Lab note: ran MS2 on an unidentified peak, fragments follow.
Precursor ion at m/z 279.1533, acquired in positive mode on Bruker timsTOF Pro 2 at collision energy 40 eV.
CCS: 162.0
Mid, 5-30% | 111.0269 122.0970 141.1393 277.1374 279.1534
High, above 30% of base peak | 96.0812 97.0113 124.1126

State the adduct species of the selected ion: [M+H]+
Exact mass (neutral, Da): 278.1453
Assign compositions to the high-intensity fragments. 141.1393 C8H17N2+, 124.1126 C8H14N+, 122.0970 C8H12N+, 111.0269 C6H7S+, 97.0113 C5H5S+, 96.0812 C6H10N+
Write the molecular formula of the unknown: C15H22N2OS
Q: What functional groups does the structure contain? amide; tertiary amine; piperidine; pyrrolidine; thiophene
Deduced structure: C1CCN2CCC(NC(=O)CCc3ccsc3)C2C1
